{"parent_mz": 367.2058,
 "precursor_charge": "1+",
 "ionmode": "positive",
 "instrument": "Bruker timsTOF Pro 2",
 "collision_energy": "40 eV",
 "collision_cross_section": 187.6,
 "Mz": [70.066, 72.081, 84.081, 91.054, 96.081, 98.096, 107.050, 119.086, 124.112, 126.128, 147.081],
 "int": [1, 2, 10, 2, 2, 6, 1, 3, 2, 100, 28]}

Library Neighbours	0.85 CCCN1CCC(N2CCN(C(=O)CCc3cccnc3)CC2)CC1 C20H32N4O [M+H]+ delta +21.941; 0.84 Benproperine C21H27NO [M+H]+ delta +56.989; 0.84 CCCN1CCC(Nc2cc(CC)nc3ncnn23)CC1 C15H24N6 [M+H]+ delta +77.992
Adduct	[M+H]+
Candidate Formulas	C27H26O (+0.4 ppm), C19H30N2O3S (+2.2 ppm), C18H32ClFO4 (+3.3 ppm), C18H29F3O4 (-8.9 ppm); 49 CHNOPSFCl formulas within 10 ppm
Formula	C19H30N2O3S
Smiles	CCCN1CCC(N(C)S(=O)(=O)CCc2ccc3c(c2)CCO3)CC1
